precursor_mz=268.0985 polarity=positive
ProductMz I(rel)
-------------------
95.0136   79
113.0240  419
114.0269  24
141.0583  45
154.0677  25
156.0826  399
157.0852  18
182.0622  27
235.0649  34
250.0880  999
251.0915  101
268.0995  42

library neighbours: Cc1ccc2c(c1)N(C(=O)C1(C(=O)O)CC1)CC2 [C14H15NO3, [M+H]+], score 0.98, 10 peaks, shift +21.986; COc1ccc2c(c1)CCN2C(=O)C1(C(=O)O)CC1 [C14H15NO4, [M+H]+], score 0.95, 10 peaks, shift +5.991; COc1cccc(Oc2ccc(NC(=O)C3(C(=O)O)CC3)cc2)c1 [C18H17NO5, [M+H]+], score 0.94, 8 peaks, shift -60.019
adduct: [M+H]+
formula: C13H14FNO4
fragments: 250.0880 C13H13FNO3+; 235.0649 C12H10FNO3+; 156.0826 C8H11FNO+; 141.0583 C7H8FNO+
smiles: COc1ccc(N(C)C(=O)C2(C(=O)O)CC2)cc1F
instrument: Bruker timsTOF Pro 2
collision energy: 20 eV
ccs: 154.2
